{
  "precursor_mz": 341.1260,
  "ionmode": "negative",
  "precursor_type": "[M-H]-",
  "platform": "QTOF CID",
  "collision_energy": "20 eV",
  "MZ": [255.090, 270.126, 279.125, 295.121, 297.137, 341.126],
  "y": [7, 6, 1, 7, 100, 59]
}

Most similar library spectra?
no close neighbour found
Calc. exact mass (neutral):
342.1328
Molecular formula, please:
C17H18N4O4
Annotate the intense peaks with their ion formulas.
297.137 C16H17N4O2-; 295.121 C16H15N4O2-; 270.126 C15H16N3O2-; 255.090 C13H11N4O2-
Which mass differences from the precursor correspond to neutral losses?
CO2 (carbon dioxide) to 297.137; CH2O2 (formic acid (or H2O + CO)) to 295.121
Determine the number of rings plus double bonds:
11
Which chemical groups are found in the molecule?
carboxylic acid; amide; lactam; benzene ring; pyrazole
Annotated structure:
CC(C)(C(=O)O)n1cc(NC(=O)c2ccc3c(c2)CCC(=O)N3)cn1
Compound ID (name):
2-methyl-2-[4-(2-oxo-1,2,3,4-tetrahydroquinoline-6-amido)-1H-pyrazol-1-yl]propanoic acid
